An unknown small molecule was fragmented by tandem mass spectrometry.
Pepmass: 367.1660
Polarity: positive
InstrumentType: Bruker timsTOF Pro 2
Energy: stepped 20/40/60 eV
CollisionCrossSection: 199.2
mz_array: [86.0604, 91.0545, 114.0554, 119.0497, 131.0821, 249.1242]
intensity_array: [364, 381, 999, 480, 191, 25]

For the [M+H]+ case the neutral comes to 367.1660 - 1.0073 = 366.1587 Da.
10 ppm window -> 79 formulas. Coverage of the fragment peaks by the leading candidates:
C14H22N8O2S +0.2 ppm, 100%
C18H23FN2O5 -1.0 ppm, 100%
C21H22N2O4 +2.1 ppm, 100%
Parsimony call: C21H22N2O4 (+2.1 ppm, RDBE 12) beats C14H22N8O2S, which covers the fragments equally but needs more heteroatom kinds.
Observed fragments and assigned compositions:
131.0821 C5H11N2O2+, loss of C16H12O2
119.0497 C8H7O+, loss of C13H16N2O3
114.0554 C5H8NO2+, loss of C16H15NO2
91.0545 C7H7+, loss of C14H16N2O4; benzyl/tropylium
86.0604 C4H8NO+, loss of C17H15NO3
Fragment-to-structure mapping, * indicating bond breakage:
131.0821 *NC(=O)CCCC(=O)N*
Which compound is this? N,N'-bis(2,3-dihydro-1-benzofuran-3-yl)pentanediamide, C21H22N2O4, SMILES O=C(CCCC(=O)NC1COc2ccccc21)NC1COc2ccccc21.
